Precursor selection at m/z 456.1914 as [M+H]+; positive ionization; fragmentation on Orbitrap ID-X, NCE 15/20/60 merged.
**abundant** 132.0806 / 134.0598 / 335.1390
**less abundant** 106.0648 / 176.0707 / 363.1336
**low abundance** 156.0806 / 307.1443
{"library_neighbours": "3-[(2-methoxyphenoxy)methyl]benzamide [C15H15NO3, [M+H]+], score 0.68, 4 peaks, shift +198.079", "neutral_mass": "455.1845", "candidate_formulas": "C19H35ClFN3O2S2 (-0.4 ppm), C27H25N3O4 (-0.8 ppm), C21H26N7O3P (+1.4 ppm), C21H31Cl2N5O2 (-3.0 ppm), C18H33NO10S (+3.5 ppm); 100 CHNOPSFCl formulas within 5 ppm", "formula": "C27H25N3O4", "fragments": "363.1336 C21H19N2O4+, 335.1390 C20H19N2O3+, 307.1443 C19H19N2O2+, 176.0707 C10H10NO2+, 156.0806 C11H10N+, 134.0598 C8H8NO+, 132.0806 C9H10N+, 106.0648 C7H8N+", "name": "1-(4-acetyl-3,4-dihydro-2H-1,4-benzoxazine-2-carbonyl)-N-phenyl-1,2,3,4-tetrahydroquinoline-2-carboxamide", "smiles": "CC(=O)N1CC(C(=O)N2c3ccccc3CCC2C(=O)Nc2ccccc2)Oc2ccccc21"}
